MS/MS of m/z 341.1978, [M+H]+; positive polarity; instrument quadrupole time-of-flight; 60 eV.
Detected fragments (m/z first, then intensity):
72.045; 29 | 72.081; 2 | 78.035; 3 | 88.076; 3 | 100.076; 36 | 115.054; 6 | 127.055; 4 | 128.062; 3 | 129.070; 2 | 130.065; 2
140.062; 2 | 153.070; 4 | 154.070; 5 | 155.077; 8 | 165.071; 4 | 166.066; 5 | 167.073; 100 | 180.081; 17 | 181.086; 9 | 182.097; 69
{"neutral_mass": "340.1899", "formula": "C19H24N4O2", "groups": "amide, urea, benzene ring, pyridine", "smiles": "CC(NC(=O)NCCC(=O)N(C)C)c1ccc(-c2cccnc2)cc1"}
